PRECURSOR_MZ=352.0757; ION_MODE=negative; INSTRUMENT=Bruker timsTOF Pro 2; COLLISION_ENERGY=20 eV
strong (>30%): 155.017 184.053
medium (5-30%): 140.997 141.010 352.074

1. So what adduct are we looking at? [M-H]-
2. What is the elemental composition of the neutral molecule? C18H15N3O3S
3. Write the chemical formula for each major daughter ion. 155.017 C7H7O2S-
4. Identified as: N-[2-(benzenesulfonyl)ethyl]-8-oxa-3,5-diazatricyclo[7.4.0.0,2,7]trideca-1(9),2(7),3,5,10,12-hexaen-6-amine
5. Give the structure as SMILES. C(CNc1ncnc2c1oc1ccccc12)S(=O)(=O)c1ccccc1
